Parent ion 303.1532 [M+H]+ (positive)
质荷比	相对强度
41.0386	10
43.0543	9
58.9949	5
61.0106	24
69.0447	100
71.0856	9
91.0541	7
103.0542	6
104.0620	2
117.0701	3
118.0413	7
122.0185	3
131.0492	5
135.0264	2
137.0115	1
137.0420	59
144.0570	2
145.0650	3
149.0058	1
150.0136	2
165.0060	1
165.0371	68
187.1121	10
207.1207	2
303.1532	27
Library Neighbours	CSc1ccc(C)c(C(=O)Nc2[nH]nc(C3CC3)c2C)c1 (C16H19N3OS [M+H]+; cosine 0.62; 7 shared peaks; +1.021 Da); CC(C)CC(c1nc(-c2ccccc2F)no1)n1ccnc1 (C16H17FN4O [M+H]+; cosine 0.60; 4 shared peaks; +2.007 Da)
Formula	C17H22N2OS
Fragments	187.1121 C13H15O+, 165.0371 C9H9OS+, 137.0420 C8H9S+, 69.0447 C3H5N2+, 41.0386 C3H5+
Smiles	CCCCCOc1ccccc1C(=CSC)n1ccnc1
Name	Neticonazole
Instrument	Orbitrap ID-X
Collision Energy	NCE 20/30/60 merged
